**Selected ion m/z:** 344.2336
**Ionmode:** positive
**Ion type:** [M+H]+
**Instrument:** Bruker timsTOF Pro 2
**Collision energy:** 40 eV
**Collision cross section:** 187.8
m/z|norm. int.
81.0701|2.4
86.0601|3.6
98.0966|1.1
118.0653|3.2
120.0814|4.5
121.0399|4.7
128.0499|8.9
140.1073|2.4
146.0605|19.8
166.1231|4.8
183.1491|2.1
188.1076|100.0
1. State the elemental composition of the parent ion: C20H30N3O2+
2. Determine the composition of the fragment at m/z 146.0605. C9H8NO+
3. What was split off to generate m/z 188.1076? C8H16N2O
4. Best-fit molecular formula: C20H29N3O2
5. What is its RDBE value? 8
6. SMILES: CC(=O)NC1CCC(NCCCC(=O)N2CCc3ccccc32)CC1
